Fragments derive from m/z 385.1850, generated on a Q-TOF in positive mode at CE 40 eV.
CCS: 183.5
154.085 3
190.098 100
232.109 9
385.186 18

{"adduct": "[M+H]+", "neutral_mass": "384.1773", "formula": "C18H23F3N4O2", "name": "1,4,6-trimethyl-5-{3-oxo-3-[3-(trifluoromethyl)piperidin-1-yl]propyl}-1H,2H,3H-pyrazolo[3,4-b]pyridin-3-one", "smiles": "Cc1nc2c(c(C)c1CCC(=O)N1CCCC(C(F)(F)F)C1)c(=O)[nH]n2C"}
